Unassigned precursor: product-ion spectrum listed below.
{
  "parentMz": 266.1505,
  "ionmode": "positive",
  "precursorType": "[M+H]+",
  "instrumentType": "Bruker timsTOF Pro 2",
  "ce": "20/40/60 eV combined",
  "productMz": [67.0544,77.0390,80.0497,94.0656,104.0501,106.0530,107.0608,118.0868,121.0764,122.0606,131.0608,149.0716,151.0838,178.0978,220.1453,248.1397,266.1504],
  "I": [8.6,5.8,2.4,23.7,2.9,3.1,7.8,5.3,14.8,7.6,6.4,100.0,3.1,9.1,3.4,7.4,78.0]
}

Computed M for [M+H]+: 266.1505 - 1.0073 = 265.1432
Formula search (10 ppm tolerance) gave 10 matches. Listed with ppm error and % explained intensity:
C13H19N3O3 +2.2 ppm, 99%
C7H20N7O2P +6.1 ppm, 77%
C11H16FN7 -7.2 ppm, 36%
The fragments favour C13H19N3O3 (+2.2 ppm; RDBE 6).
Subformula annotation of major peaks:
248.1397 C13H18N3O2+, loss of water (H2O)
178.0978 C9H12N3O+, loss of C4H8O2
149.0716 C8H9N2O+, loss of C5H11NO2
131.0608 C8H7N2+, loss of C5H13NO3
121.0764 C7H9N2+, loss of C6H11NO3
107.0608 C6H7N2+, loss of C7H13NO3
67.0544 C5H7+, loss of C8H13N3O3
Confirmed: CC(C)c1ncncc1C(=O)NCC(C)(C)C(=O)O (C13H19N3O3).
